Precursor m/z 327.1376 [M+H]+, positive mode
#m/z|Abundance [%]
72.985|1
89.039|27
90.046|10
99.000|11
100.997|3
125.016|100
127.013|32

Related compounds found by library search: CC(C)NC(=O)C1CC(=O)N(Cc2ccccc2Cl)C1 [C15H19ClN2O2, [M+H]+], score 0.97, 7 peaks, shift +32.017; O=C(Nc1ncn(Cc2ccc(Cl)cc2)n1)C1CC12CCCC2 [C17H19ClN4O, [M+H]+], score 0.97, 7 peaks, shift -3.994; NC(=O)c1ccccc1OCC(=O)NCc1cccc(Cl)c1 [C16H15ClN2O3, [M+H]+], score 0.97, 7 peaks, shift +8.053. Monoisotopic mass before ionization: 326.1298. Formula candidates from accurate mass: C18H19ClN4 (+1.5 ppm), C8H19F5N6S (-2.7 ppm), C14H25Cl2FN2O (-7.6 ppm), C11H24ClN4O3P (+8.8 ppm); 53 CHNOPSFCl formulas within 10 ppm. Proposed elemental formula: C18H19ClN4. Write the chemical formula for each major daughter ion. 125.016 C7H6Cl+, 90.046 C7H6+, 89.039 C7H5+. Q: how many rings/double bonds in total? 11. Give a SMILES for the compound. N#Cc1ccc(NC2CCN(Cc3ccc(Cl)cc3)CC2)nc1. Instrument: Bruker timsTOF Pro 2. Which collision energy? 60 eV. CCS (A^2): 189.2.
